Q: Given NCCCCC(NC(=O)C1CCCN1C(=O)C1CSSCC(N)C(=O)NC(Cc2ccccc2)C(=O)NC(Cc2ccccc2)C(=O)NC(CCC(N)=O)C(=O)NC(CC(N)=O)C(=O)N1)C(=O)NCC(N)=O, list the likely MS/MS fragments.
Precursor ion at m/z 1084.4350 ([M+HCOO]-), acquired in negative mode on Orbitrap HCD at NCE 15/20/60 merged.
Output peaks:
Mass:
73.0401 85.0401 96.0085 99.0195 127.0506 146.0604 166.0977 189.0662 201.1347 203.0818 256.1082 280.1768
abundance:
39.9 49.1 42.9 43.6 41.6 69.5 56.4 53.3 57.5 43.3 38.5 100.0
ion:
[C2H5N2O-] [C3H5N2O-] - [C3H3N2O2-] - - - - [C8H17N4O2-] - - -
